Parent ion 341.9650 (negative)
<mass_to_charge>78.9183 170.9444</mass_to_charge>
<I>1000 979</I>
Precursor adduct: [M+Cl]-. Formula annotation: C12H10BrN3O2. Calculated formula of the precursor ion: C12H10BrClN3O2-. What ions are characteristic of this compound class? 78.9183 = bromide. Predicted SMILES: CNc1oc(COc2ccc(Br)cc2)nc1C#N. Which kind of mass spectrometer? Orbitrap ID-X. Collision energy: NCE 60.
